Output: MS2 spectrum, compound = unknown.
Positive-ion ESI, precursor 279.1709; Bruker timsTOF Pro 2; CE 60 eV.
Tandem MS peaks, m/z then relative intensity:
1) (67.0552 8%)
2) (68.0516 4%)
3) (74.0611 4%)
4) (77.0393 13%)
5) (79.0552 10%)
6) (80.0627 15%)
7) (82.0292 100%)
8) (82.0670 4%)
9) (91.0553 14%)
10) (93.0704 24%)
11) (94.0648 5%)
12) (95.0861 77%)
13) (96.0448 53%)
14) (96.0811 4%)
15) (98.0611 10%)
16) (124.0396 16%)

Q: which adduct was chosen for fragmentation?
[M+H]+
Candidate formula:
C15H22N2O3
Deduced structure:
Cc1cc(CC(=O)N2CCOC3(CCCCC3)C2)on1
